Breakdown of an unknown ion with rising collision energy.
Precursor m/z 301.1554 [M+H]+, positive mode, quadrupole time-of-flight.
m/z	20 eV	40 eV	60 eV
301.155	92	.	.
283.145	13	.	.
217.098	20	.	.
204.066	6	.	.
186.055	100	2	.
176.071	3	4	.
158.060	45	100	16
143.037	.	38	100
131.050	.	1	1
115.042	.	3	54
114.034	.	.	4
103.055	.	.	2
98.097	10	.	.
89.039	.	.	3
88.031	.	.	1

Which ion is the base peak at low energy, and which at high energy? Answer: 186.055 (C11H8NO2+) and 143.037 (C9H5NO+), respectively.
Fragments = 283.145 C17H19N2O2+, 217.098 C12H13N2O2+, 186.055 C11H8NO2+, 158.060 C10H8NO+, 143.037 C9H5NO+, 115.042 C8H5N+, 98.097 C6H12N+
Formula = C17H20N2O3
Smiles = COc1nc(C(=O)N(C)CC2CC(O)C2)cc2ccccc12
Name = N-[(3-hydroxycyclobutyl)methyl]-1-methoxy-N-methylisoquinoline-3-carboxamide
